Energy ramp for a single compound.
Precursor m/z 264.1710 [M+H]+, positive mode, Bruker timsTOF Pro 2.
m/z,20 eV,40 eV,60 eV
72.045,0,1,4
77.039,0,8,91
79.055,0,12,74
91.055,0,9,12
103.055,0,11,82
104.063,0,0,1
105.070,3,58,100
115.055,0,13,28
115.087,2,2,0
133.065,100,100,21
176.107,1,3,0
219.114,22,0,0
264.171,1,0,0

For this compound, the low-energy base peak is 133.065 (C9H9O+) and the high-energy base peak is 105.070 (C8H9+).
- Formula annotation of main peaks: 219.114 C12H15N2O2+, 133.065 C9H9O+, 115.055 C9H7+, 105.070 C8H9+, 103.055 C8H7+, 91.055 C7H7+, 79.055 C6H7+, 77.039 C6H5+
- Identify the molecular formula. C14H21N3O2
- Report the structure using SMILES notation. CCc1ccccc1C(=O)NCCNC(=O)N(C)C
